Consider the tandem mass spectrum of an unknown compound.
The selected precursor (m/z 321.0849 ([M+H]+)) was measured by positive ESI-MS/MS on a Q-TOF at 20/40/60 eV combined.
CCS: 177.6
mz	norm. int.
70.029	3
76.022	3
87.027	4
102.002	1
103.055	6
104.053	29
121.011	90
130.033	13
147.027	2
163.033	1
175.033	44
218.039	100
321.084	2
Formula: C14H16N4OS2
Name: N-[(5-phenyl-1,3,4-thiadiazol-2-yl)methyl]thiomorpholine-4-carboxamide
Smiles: O=C(NCc1nnc(-c2ccccc2)s1)N1CCSCC1
